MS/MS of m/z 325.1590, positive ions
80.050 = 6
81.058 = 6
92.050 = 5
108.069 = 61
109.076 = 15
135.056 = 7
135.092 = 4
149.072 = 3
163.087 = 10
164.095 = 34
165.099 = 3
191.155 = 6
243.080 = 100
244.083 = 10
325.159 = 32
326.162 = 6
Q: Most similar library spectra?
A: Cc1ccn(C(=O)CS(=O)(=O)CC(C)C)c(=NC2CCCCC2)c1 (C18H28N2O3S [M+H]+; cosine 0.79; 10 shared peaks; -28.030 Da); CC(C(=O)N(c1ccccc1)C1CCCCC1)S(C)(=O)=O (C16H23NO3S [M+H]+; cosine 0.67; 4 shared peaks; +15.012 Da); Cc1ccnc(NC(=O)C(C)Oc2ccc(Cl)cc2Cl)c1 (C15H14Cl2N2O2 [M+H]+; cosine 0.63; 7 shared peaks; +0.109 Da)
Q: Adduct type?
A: [M+H]+
Q: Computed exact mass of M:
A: 324.1508
Q: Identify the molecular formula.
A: C16H24N2O3S
Q: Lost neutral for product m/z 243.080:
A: C6H10
Q: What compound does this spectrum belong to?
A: 1-[2-(cyclohexylimino)-4-methyl-1,2-dihydropyridin-1-yl]-2-methanesulfonylpropan-1-one
Q: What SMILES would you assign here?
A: Cc1ccn(C(=O)C(C)S(C)(=O)=O)c(=NC2CCCCC2)c1
Q: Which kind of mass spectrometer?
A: Bruker timsTOF Pro 2
Q: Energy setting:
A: stepped 20/40/60 eV
Q: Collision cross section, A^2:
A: 176.2
